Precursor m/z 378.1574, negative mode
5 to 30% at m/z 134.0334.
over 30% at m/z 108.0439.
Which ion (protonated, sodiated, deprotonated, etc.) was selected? [M-H]-
Candidate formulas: C19H29Cl2F2N (+0.4 ppm), C20H21N5O3 (+0.6 ppm), C13H27ClN7O2P (-1.5 ppm), C15H27ClFN5OS (+10.0 ppm); 77 CHNOPSFCl formulas within 10 ppm
Give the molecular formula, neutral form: C20H21N5O3
Major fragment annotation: 108.0439 C6H6NO-
What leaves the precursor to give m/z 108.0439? C14H14N4O2
Write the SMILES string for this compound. Cn1nnc2cc(C(=O)N3CCC(C(=O)Nc4ccccc4O)CC3)ccc21
Which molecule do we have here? N-(2-hydroxyphenyl)-1-(1-methyl-1H-1,2,3-benzotriazole-5-carbonyl)piperidine-4-carboxamide
MS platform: Bruker timsTOF Pro 2
Which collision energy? 60 eV
Collision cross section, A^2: 219.5
